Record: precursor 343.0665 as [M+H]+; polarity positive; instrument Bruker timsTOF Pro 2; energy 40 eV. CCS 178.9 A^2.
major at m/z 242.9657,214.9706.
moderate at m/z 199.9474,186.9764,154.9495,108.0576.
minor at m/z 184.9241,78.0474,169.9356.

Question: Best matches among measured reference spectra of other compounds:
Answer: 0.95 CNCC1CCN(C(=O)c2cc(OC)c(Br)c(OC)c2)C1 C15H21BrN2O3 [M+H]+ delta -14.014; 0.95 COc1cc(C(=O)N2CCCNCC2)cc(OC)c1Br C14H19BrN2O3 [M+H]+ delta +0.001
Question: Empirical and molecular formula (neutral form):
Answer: C14H19BrN2O3
Question: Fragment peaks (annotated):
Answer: 242.9657 C9H8BrO3+, 214.9706 C8H8BrO2+, 199.9474 C7H5BrO2+, 186.9764 C7H8BrO+, 154.9495 C6H4Br+
Question: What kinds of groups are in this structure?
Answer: amide; methoxy; secondary amine; benzene ring; pyrrolidine; aryl bromide
Question: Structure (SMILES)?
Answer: COc1cc(C(=O)N(C)C2CCNC2)cc(OC)c1Br
Question: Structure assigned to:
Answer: 4-bromo-3,5-dimethoxy-N-methyl-N-(pyrrolidin-3-yl)benzamide
